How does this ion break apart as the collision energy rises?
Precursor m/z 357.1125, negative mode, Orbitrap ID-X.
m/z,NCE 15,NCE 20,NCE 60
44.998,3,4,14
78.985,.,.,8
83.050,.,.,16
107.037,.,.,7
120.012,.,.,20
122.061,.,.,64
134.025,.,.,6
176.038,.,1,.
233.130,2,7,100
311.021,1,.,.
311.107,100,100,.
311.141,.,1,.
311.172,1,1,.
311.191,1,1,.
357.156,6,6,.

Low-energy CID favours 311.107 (C14H19N2O4S-), whereas high-energy CID favours 233.130 (C13H17N2O2-).
adduct	[M+HCOO]-
fragments	311.107 C14H19N2O4S-, 233.130 C13H17N2O2-, 122.061 C7H8NO-, 120.012 C3H6NO2S-, 83.050 C5H7O-
formula	C14H20N2O4S
smiles	COc1ccccc1NC(=O)C1CCCN(S(C)(=O)=O)C1
